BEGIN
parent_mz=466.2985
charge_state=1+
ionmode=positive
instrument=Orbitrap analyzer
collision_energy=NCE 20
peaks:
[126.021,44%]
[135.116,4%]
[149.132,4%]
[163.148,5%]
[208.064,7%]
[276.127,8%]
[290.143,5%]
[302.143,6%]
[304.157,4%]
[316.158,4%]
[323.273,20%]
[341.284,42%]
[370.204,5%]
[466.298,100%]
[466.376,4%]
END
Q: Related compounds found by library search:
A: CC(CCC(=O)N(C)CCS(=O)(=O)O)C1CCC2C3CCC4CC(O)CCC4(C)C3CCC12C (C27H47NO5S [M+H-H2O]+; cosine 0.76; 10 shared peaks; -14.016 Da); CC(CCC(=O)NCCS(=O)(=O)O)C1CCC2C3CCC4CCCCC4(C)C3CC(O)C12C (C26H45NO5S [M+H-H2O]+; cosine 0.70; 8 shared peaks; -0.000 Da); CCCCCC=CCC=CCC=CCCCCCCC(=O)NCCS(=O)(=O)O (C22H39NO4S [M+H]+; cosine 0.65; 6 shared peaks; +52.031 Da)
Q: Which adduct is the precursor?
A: [M+H-H2O]+
Q: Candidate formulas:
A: C26H45NO5S (-0.1 ppm), C19H39F6N5O2 (+2.1 ppm), C27H46FNOS2 (+2.7 ppm), C30H37N5O (+4.1 ppm); 35 CHNOPSFCl formulas within 5 ppm
Q: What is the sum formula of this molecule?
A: C26H45NO5S
Q: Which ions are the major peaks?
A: 341.284 C24H37O+; 323.273 C24H35+; 302.143 C14H24NO4S+; 290.143 C13H24NO4S+; 276.127 C12H22NO4S+; 208.064 C7H14NO4S+; 163.148 C12H19+; 126.021 C2H8NO3S+
Q: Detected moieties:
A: amide, alcohol, sulfonic acid, steroid-type tetracycle
Q: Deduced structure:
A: CC(CCC(=O)NCCS(=O)(=O)O)C1CCC2C3CCC4CC(O)CCC4(C)C3CCC12C
Q: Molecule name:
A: Taurolithocholic acid
Q: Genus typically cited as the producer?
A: Homo
